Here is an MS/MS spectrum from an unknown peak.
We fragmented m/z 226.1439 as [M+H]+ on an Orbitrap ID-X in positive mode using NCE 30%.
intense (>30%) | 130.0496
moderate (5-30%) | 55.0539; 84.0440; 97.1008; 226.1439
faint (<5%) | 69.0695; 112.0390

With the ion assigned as [M+H]+, the free molecule has mass 226.1439 - 1.0073 = 225.1366.
We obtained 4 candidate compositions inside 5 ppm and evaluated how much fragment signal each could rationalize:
C12H19NO3 +0.6 ppm, 100%
C10H21F2NS +1.5 ppm, 87%
C7H20ClN5O +4.4 ppm, 0%
m/z 84.0440 -> C4H6NO+ (from C12H19NO3); no match within C10H21F2NS.
Of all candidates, C12H19NO3 explains the product ions best (+0.6 ppm, RDBE 4).
What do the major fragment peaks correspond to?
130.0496 C5H8NO3+, loss of C7H12
112.0390 C5H6NO2+, loss of C7H14O
97.1008 C7H13+, loss of C5H7NO3
84.0440 C4H6NO+, loss of C8H14O2
55.0539 C4H7+, loss of C8H13NO3
Which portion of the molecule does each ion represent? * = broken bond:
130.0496 *N1CC(C(=O)O)CC1=O
112.0390 *C(=O)C1CC(=O)N(*)C1
97.1008 *C1CCCCCC1
84.0440 *C1CC(=O)N(*)C1
Answer: 1-cycloheptyl-5-oxopyrrolidine-3-carboxylic acid; C12H19NO3; O=C(O)C1CC(=O)N(C2CCCCCC2)C1
